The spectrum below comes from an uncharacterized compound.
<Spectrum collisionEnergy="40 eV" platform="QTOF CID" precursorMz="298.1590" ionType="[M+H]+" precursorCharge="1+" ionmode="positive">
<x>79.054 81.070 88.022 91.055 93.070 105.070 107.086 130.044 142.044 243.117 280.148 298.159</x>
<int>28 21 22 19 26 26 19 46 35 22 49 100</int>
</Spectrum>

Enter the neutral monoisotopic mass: 297.1511. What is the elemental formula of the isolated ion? C14H24N3O2S+. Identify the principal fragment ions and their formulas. 280.148 C14H22N3OS+; 142.044 C5H8N3S+; 130.044 C4H8N3S+; 105.070 C8H9+; 93.070 C7H9+; 91.055 C7H7+; 81.070 C6H9+; 79.054 C6H7+. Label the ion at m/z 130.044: C4H8N3S+. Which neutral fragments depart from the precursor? H2O (water) to 280.148. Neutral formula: C14H23N3O2S. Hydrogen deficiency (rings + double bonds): 5. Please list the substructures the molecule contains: alcohol, aniline nitrogen, piperidine. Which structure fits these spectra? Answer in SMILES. CCc1nsc(N2CC3(CCOCC3)CCC2CO)n1.
